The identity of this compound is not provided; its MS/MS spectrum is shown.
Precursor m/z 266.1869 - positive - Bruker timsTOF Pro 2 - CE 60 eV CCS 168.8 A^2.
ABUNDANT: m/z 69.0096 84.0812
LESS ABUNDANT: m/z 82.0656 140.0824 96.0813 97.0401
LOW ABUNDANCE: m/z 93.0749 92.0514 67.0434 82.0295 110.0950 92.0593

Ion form [M+H]+; neutral M computed as 266.1869 - 1.0073 = 265.1796.
Against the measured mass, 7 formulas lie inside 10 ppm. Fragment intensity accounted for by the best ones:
C7H23N9S -0.3 ppm, 53%
C14H23N3O2 +2.2 ppm, 98%
C12H28NO3P -4.0 ppm, 74%
C7H20FN9O +8.1 ppm, 43%
Record: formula C14H23N3O2; mass accuracy +2.2 ppm; RDBE 5; chosen by fragment support.
Taking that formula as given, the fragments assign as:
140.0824 C6H10N3O+, loss of C8H14O
97.0401 C4H5N2O+, loss of C10H19NO
96.0813 C6H10N+, loss of C8H14N2O2
92.0514 C6H6N+, loss of C8H18N2O2
84.0812 C5H10N+, loss of C9H14N2O2; tetrahydropyridinium (piperidine type)
82.0656 C5H8N+, loss of C9H16N2O2
69.0096 C2HN2O+, loss of C12H23NO
Annotated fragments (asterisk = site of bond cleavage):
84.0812 *C1CCN(*)CC1
82.0656 *C1CCN(*)CC1
69.0096 *c1noc(*)n1
This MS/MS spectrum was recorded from CC(C)c1noc(N2CCC(OC3CCC3)CC2)n1, which has the formula C14H23N3O2.
